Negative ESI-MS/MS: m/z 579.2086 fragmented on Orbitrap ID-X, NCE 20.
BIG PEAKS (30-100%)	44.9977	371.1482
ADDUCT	[M+HCOO]-
FORMULA	C27H34O11
PRECURSOR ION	C28H35O13-
NP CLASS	Shikimates and Phenylpropanoids / Lignans / Furofuranoid lignans
SMILES	COc1ccc(C2OCC3C(c4ccc(OC5OC(CO)C(O)C(O)C5O)c(OC)c4)OCC23)cc1OC
NAME	Phillyrin
MAIN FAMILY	Oleaceae
